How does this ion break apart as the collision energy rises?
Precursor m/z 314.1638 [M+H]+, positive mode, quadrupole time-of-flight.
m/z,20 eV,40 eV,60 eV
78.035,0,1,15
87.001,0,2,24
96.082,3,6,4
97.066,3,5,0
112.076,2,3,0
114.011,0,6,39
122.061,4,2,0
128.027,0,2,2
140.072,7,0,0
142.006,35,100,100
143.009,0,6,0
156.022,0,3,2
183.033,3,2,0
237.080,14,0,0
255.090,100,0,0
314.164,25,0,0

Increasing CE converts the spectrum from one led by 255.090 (C12H16ClN2O2+) to one led by 142.006 (C6H5ClNO+).
Which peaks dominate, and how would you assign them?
255.090 C12H16ClN2O2+; 237.080 C12H14ClN2O+; 142.006 C6H5ClNO+; 114.011 C5H5ClN+; 78.035 C5H4N+
Molecular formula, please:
C15H24ClN3O2
Candidate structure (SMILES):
CC(C)NC1(CO)CCN(C(=O)c2cc(Cl)cn2C)CC1
